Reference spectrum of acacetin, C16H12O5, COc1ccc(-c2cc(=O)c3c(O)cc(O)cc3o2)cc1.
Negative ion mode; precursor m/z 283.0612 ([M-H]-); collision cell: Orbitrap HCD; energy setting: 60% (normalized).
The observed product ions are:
productMz: [268.0368, 107.0134, 239.0342, 63.0236, 211.0394, 151.0033, 240.0421, 83.0134, 267.0289, 65.0028, 171.0447, 117.0342, 149.9954, 212.0473, 195.0444, 172.0526, 169.0138, 184.0523, 196.0524, 148.0162]
rel: [100, 40, 38, 37, 35, 30, 30, 21, 16, 13, 10, 9, 9, 8, 7, 7, 7, 6, 6, 5]
